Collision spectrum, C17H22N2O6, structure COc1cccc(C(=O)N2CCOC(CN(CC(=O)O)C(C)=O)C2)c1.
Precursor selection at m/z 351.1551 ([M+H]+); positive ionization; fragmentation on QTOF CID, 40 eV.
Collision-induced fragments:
mz <- c(77.039, 92.026, 98.061, 107.050, 114.056, 135.045, 178.087)
intensity <- c(59, 32, 35, 209, 25, 999, 38)
